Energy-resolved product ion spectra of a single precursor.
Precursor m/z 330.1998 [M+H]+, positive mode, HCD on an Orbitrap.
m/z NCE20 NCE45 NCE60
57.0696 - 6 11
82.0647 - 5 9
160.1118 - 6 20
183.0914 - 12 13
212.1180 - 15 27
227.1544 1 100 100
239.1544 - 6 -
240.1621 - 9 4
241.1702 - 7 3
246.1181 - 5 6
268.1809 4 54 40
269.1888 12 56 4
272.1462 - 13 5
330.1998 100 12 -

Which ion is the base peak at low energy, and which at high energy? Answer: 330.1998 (C19H28N3S+) and 227.1544 (C15H19N2+), respectively.
{"formula": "C19H27N3S", "smiles": "CCSC1=NC2(CCNCC2)N=C1c1ccc(C(C)(C)C)cc1"}
